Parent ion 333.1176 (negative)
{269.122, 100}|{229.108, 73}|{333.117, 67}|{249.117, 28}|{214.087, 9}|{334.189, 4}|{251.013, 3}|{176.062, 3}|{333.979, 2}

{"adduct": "[M-H]-", "neutral_mass": "334.1253", "formula": "C13H17F3N4O3", "fragments": "269.122 C12H15F2N4O-, 229.108 C12H13N4O-", "name": "1-{1-[methyl(2,2,2-trifluoroethyl)carbamoyl]piperidin-4-yl}-1H-pyrazole-3-carboxylic acid", "smiles": "CN(CC(F)(F)F)C(=O)N1CCC(n2ccc(C(=O)O)n2)CC1", "instrument": "Bruker timsTOF Pro 2", "collision_energy": "20/40/60 eV combined", "ccs": "184.8"}
